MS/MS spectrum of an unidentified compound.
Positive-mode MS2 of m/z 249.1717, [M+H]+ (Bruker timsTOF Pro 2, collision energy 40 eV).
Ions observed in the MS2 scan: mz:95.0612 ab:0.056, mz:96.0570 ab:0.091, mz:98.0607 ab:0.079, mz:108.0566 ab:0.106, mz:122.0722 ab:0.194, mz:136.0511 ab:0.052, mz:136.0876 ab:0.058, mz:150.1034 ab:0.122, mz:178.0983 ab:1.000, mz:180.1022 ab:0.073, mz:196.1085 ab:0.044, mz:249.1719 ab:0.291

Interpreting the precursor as [M+H]+ gives M = 249.1717 - 1.0073, i.e. 248.1644 Da.
Got 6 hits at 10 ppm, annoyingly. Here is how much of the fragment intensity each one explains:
C10H21FN4O2 -1.7 ppm, 9%
C13H20N4O +2.9 ppm, 98%
C11H25N2O2P -3.8 ppm, 9%
C12H25ClN2O -4.5 ppm, 4%
C13H28S2 +4.8 ppm, 4%
The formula C13H20N4O best accounts for the observed fragments, at +2.9 ppm and RDBE 6.
Identify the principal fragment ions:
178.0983 C9H12N3O+, loss of pyrrolidine (C4H9N)
150.1034 C8H12N3+, loss of C5H9NO
122.0722 C6H8N3+, loss of C7H13NO
108.0566 C5H6N3+, loss of C8H15NO
96.0570 C4H6N3+, loss of C9H15NO
Fragment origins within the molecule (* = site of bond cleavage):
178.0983 *C(=O)c1nnc2n1CCCCCC2
150.1034 *c1nnc2n1CCCCCC2
Confirmed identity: 1-{5H,6H,7H,8H,9H,10H-[1,2,4]triazolo[4,3-a]azocine-3-carbonyl}pyrrolidine, C13H20N4O, O=C(c1nnc2n1CCCCCC2)N1CCCC1
